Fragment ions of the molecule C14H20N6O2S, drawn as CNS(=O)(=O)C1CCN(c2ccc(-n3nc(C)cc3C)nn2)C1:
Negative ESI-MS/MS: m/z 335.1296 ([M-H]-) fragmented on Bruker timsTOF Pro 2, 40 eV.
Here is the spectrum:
93.9973	999 [CH4NO2S-]
64.9709	138 [HO2S-]
63.9640	87 [O2S-]
Ion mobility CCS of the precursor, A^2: 189.4
